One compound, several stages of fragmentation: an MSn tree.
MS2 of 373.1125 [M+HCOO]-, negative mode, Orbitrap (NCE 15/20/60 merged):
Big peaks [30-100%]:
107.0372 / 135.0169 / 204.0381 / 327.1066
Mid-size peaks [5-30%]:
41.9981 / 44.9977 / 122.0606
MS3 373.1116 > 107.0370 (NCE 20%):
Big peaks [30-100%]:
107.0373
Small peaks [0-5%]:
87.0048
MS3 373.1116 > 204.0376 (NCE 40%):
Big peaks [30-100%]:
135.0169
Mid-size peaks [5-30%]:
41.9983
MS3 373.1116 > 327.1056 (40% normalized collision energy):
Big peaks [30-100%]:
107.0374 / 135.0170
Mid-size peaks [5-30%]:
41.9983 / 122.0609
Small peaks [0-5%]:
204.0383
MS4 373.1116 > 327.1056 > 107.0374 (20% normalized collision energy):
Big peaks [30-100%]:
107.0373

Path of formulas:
C15H16F3N4O4- -(CH2O2)-> C14H14F3N4O2-
1. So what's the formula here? C14H15F3N4O2
2. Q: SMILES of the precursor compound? COc1cccc(NC(=O)NCCn2ccc(C(F)(F)F)n2)c1
